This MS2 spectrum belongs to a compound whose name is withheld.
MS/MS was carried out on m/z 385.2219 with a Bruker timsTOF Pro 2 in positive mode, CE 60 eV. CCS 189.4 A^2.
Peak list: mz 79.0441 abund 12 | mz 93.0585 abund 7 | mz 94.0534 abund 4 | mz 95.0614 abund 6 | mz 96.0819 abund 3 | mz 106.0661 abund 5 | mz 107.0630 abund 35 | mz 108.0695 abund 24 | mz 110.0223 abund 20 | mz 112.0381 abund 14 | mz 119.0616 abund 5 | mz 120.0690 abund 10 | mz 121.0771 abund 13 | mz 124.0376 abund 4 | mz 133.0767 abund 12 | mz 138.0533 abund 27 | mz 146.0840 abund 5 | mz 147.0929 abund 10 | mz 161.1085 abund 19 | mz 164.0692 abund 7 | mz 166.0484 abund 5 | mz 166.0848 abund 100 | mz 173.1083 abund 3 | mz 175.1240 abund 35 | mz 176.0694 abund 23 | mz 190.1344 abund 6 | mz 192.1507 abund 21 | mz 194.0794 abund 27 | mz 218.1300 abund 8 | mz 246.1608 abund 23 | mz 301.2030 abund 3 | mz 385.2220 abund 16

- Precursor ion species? [M+H]+
- Neutral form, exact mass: 384.2137
- Molecular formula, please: C19H27F3N4O
- Can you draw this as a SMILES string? c1cnccc1N1CCC(CNC(=O)C2CCN(CC(F)(F)F)CC2)CC1
